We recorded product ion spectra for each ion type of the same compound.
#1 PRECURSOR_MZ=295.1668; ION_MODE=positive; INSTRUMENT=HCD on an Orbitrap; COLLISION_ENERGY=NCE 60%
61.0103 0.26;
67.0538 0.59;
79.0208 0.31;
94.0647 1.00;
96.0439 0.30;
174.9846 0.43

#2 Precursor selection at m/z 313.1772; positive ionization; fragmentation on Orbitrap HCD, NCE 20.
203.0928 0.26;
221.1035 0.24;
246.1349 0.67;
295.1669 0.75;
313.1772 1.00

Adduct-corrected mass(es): 312.1701 from 295.1668 as [M+H-H2O]+; 312.1699 from 313.1772 as [M+H]+.
- Best-fit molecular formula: C16H20N6O
- Annotate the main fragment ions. from the [M+H-H2O]+ precursor, 94.0647 C6H8N+
- Give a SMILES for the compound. Cc1nn(C)c(C)c1-c1cc(C(=O)NCCn2cccc2)[nH]n1
